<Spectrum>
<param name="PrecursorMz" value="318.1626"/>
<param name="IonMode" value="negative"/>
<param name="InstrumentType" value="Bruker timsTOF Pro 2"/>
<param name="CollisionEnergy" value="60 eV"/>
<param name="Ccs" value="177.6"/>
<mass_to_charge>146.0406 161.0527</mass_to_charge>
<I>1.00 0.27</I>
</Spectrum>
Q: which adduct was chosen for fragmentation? [M-H]-. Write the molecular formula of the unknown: C17H22FN3O2. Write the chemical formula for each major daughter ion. 161.0527 C9H6FN2-; 146.0406 C9H5FN-. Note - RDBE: 8. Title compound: 1-[(8-fluoroquinolin-4-yl)amino]-2-methyl-3-(morpholin-4-yl)propan-2-ol. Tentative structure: CC(O)(CNc1ccnc2c(F)cccc12)CN1CCOCC1.
